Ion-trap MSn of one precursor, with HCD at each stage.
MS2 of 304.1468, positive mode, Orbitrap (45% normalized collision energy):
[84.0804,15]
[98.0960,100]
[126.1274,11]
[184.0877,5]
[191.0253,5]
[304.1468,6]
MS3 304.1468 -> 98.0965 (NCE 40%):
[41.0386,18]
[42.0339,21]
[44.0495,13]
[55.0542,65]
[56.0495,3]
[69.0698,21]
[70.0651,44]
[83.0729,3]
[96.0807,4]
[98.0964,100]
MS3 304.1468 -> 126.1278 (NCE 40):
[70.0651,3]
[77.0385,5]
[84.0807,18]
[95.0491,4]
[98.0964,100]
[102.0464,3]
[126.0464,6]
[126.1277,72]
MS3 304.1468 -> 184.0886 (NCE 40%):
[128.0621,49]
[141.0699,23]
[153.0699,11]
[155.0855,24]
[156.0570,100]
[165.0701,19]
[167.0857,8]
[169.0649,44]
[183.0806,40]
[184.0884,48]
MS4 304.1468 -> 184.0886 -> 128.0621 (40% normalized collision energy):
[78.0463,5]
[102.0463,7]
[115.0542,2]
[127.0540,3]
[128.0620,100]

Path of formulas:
C18H23ClNO+ -(C12H11ClO)-> C6H12N+
C18H23ClNO+ -(C10H7ClO)-> C8H16N+
Precursor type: [M+H]+
Empirical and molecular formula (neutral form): C18H22ClNO
SMILES: Clc1ccc(OCCCN2CCCCC2)c2ccccc12
